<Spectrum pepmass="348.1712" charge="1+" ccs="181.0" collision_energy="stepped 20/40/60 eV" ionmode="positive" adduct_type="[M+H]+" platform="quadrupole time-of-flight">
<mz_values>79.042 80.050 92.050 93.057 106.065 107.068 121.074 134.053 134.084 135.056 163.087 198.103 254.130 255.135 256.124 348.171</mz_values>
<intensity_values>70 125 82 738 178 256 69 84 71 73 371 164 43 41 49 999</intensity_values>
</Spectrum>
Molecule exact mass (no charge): 347.1634. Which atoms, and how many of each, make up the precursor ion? C21H22N3O2+. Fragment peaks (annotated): 198.103 C12H12N3+; 163.087 C9H11N2O+; 106.065 C7H8N+; 93.057 C6H7N+; 80.050 C5H6N+. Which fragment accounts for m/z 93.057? C6H7N+. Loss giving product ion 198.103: C9H10O2. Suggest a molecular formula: C21H21N3O2. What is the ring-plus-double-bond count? 13. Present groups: amide, benzene ring, pyridine. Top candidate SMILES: CC(Oc1ccccc1)C(=O)N(Cc1ccncc1)Cc1cccnc1.
